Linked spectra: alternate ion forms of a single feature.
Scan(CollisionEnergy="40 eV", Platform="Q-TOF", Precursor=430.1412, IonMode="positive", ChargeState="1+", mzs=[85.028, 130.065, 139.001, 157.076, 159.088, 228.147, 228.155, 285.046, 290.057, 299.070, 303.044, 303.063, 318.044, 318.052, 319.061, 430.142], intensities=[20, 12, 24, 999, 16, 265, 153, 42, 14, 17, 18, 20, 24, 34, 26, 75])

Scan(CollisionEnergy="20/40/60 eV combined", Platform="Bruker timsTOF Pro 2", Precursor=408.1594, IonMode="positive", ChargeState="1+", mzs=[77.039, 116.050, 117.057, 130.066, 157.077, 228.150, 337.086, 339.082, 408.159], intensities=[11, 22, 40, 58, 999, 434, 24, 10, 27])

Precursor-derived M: 407.1520 from 430.1412 as [M+Na]+, 407.1521 from 408.1594 as [M+H]+.
Question: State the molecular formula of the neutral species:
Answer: C22H22ClN5O
Question: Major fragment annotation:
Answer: from the [M+Na]+ precursor, 318.052 C15H10ClN5Na+, 157.076 C10H9N2+
Question: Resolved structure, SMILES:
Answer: CCCN(Cc1ccn(-c2ccccc2)n1)Cc1nnc(-c2ccccc2Cl)o1
Question: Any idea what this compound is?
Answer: {[5-(2-chlorophenyl)-1,3,4-oxadiazol-2-yl]methyl}[(1-phenyl-1H-pyrazol-3-yl)methyl]propylamine
